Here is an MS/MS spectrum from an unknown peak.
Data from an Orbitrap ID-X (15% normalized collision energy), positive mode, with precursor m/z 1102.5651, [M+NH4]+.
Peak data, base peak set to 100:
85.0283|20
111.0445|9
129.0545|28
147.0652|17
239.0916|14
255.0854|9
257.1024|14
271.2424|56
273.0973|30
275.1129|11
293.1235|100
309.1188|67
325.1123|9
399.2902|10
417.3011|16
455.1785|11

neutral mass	1084.5302
formula	C50H84O25
np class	Terpenoids > Sesquiterpenoids
name	Capsianoside ii
smiles	C(=C)C(C)(CCC=C(C)CCC=C(C)CCC=C(C)COC1OC(C)C(O)C(OC2OC(COC3OC(C)C(O)C(O)C3O)C(O)C(O)C2O)C1O)OC1OC(CO)C(O)C(O)C1OC1OC(CO)C(O)C(O)C1O
